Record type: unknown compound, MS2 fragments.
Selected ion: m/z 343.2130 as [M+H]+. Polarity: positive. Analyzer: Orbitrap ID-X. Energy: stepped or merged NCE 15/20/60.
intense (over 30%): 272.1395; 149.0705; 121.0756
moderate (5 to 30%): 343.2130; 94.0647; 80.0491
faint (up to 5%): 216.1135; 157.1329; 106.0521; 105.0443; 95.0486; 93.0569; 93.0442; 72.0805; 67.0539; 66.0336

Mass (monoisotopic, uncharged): 342.2056. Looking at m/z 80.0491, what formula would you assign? C5H6N+. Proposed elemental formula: C19H26N4O2. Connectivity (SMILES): Cc1ccc(C(CNC(=O)c2cnn(C)c2C2CC2)N2CCCC2)o1.
